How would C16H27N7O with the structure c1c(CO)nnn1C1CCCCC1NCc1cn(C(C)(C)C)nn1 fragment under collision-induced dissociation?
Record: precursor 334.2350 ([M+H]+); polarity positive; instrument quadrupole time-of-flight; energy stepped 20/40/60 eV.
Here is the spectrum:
above 30% of base peak: 81.071,98.097,134.097,151.124,179.128,206.141,232.156,250.167,262.203,288.219,334.236 | 5-30%: 79.055,94.066,106.066,110.097,125.108,169.134,181.134,235.193,278.173
